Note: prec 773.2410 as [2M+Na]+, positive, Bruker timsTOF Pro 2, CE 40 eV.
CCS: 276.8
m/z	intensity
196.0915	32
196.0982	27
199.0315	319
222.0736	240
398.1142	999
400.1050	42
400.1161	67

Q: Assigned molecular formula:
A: C18H21N3O4S
Q: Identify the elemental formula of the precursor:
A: C36H42N6NaO8S2+
Q: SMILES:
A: COC(=O)CC1(NC(=O)Nc2ncc(-c3ccccc3)s2)CCOCC1
